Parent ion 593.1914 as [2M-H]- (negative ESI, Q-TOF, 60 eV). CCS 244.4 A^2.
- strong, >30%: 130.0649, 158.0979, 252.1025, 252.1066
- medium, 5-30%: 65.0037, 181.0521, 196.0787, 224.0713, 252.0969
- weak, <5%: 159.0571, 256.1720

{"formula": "C17H15NO4", "fragments": "252.1025 C16H14NO2-, 158.0979 C11H12N-, 130.0649 C9H8N-", "smiles": "c1cccc2c1N(C(=O)c1cc(C(=O)O)co1)CC21CCC1", "name": "5-({1',2'-dihydrospiro[cyclobutane-1,3'-indol]-1'-yl}carbonyl)furan-3-carboxylic acid"}
